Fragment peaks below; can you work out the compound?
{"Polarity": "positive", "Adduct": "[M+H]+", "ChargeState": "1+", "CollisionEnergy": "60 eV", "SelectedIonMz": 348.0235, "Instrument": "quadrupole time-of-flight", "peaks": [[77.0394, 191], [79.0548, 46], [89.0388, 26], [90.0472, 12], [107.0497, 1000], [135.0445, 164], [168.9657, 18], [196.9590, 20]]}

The [M+H]+ assignment implies a neutral mass of 348.0235 - 1.0073 = 347.0162 Da.
Elemental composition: C16H14BrNO3, +1.5 ppm, RDBE 10.
Interpreting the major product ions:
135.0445 C8H7O2+, loss of C8H8BrNO
107.0497 C7H7O+, loss of C9H8BrNO2
79.0548 C6H7+, loss of C10H8BrNO3
77.0394 C6H5+, loss of C10H10BrNO3; phenyl
Fragment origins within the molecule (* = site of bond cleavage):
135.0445 *Cc1ccc(C(=O)O)cc1
107.0497 *C(=O)c1ccc(*)cc1
79.0548 *c1ccc(*)cc1
77.0394 *c1ccc(*)cc1
Solution: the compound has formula C16H14BrNO3 and SMILES Cc1ccc(C(=O)NCc2ccc(C(=O)O)cc2)c(Br)c1.
